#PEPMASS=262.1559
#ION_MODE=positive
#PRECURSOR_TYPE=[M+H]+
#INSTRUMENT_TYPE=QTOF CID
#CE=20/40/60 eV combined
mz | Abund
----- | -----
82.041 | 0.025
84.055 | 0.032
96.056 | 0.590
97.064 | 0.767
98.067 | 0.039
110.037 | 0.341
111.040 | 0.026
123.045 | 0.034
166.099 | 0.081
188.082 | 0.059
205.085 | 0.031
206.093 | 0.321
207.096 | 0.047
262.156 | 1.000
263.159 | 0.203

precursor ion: C14H20N3O2+
fragments: 206.093 C10H12N3O2+, 205.085 C10H11N3O2+, 188.082 C10H10N3O+, 123.045 C7H7O2+, 110.037 C4H4N3O+, 97.064 C6H9O+, 96.056 C4H6N3+, 84.055 C3H6N3+
formula: C14H19N3O2
rdbe: 7
smiles: CC(C)COc1ccc(OCc2ncnn2C)cc1
